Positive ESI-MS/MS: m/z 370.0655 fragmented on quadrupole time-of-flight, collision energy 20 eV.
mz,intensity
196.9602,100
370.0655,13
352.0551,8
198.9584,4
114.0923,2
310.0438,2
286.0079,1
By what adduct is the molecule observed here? [M+H]+. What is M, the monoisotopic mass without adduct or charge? 369.0576. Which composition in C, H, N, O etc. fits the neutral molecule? C16H20BrNO4. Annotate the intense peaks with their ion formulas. 352.0551 C16H19BrNO3+, 196.9602 C8H6BrO+. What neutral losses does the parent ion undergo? H2O (water) to 352.0551. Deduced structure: Cc1c(Br)cccc1C(=O)N(CCC(=O)O)C1CCOCC1.
